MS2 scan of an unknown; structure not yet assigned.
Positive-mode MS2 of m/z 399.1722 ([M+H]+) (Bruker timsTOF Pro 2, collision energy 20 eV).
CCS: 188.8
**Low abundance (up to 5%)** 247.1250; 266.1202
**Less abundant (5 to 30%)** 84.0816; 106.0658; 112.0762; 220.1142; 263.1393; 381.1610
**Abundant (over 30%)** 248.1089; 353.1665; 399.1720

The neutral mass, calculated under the [M+H]+ assumption, is 399.1722 - 1.0073 = 398.1649 Da.
Of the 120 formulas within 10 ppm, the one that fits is C22H23FN2O4 (+1.9 ppm, RDBE 12).
Interpretation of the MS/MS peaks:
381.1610 C22H22FN2O3+, loss of water (H2O)
353.1665 C21H22FN2O2+, loss of formic acid (or H2O + CO) (CH2O2)
263.1393 C14H19N2O3+, loss of C8H5FO
248.1089 C14H15FNO2+, loss of C8H9NO2
220.1142 C13H15FNO+, loss of C9H9NO3
112.0762 C6H10NO+, loss of C16H14FNO3
84.0816 C5H10N+, loss of C17H14FNO4; tetrahydropyridinium (piperidine type)
Cleaved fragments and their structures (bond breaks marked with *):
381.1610 *C(=O)C(NC(=O)C1CCCN(C(=O)Cc2ccc(F)cc2)C1)c1ccccc1
353.1665 *C(NC(=O)C1CCCN(C(=O)Cc2ccc(F)cc2)C1)c1ccccc1
263.1393 *N1CCCC(C(=O)NC(C(=O)O)c2ccccc2)C1
248.1089 *C(=O)C1CCCN(C(=O)Cc2ccc(F)cc2)C1
Answer: (2R)-2-({1-[2-(4-fluorophenyl)acetyl]piperidin-3-yl}formamido)-2-phenylacetic acid; C22H23FN2O4; c1(F)ccc(CC(=O)N2CCCC(C(=O)NC(C(=O)O)c3ccccc3)C2)cc1
